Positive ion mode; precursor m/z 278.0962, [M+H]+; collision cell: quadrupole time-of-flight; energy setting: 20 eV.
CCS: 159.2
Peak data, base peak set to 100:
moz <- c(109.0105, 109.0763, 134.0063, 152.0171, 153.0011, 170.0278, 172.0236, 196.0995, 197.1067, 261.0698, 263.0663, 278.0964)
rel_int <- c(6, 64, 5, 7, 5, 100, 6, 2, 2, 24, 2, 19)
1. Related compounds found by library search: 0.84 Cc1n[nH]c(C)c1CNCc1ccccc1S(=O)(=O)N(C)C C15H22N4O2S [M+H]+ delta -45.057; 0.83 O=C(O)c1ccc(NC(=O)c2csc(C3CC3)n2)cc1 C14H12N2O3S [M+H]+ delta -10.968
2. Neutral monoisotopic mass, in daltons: 277.0885
3. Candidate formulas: C11H9F2N7 (+0.6 ppm), C21H11N (-0.8 ppm), C13H15N3O2S (+1.5 ppm), C8H16ClN7S (+4.6 ppm), C6H18ClFN5O2P (+6.7 ppm); 30 CHNOPSFCl formulas within 10 ppm
4. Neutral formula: C13H15N3O2S
5. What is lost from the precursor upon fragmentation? H3N (ammonia) to 261.0698
6. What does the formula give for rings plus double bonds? 8
7. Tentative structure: c1(S(=O)(=O)Nc2cnccc2C)ccccc1CN
